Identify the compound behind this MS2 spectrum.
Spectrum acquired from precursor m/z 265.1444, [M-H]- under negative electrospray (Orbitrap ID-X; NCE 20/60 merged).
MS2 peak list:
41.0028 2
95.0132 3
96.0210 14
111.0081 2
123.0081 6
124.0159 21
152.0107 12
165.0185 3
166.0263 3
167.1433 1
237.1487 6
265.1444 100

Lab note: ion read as [M-H]-, so M = 265.1444 + 1.0073 = 266.1517 Da.
For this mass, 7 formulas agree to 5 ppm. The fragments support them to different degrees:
C13H24F2OS +0.3 ppm, 77%
C15H22O4 -0.5 ppm, 100%
C8H22N6O2S -3.1 ppm, 30%
m/z 96.0210 -> C5H4O2- (from C15H22O4); no match within C13H24F2OS.
Since C15H22O4 explains more fragment intensity than any rival, it was chosen (-0.5 ppm, RDBE 5).
Given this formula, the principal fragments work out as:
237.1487 C14H21O3-, loss of carbon monoxide (CO)
166.0263 C8H6O4-, loss of C7H15
152.0107 C7H4O4-, loss of C8H17
124.0159 C6H4O3-, loss of C9H17O
123.0081 C6H3O3-, loss of C9H18O
96.0210 C5H4O2-, loss of C10H17O2
95.0132 C5H3O2-, loss of C10H18O2
Cleavage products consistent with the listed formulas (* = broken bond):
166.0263 *CCC1=C(O)C(=O)C=C(O)C1=O
152.0107 *CC1=C(O)C(=O)C=C(O)C1=O
Structure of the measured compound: Homoembelin, C15H22O4, C(CCCCCC)CCC1=C(O)C(=O)C=C(O)C1=O.
Assign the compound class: Organooxygen compounds
